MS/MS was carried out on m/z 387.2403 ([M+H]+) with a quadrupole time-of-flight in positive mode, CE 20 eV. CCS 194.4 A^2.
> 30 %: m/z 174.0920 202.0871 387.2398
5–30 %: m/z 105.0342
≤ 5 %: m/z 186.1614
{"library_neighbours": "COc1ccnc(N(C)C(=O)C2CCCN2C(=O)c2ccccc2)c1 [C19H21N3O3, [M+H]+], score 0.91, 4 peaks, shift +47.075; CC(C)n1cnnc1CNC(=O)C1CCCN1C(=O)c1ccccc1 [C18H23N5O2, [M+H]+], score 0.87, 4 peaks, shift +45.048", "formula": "C21H30N4O3", "fragments": "202.0871 C12H12NO2+; 186.1614 C9H20N3O+; 174.0920 C11H12NO+; 105.0342 C7H5O+", "smiles": "CC(C)NC(=O)CN1CCN(C(=O)C2CCCN2C(=O)c2ccccc2)CC1"}
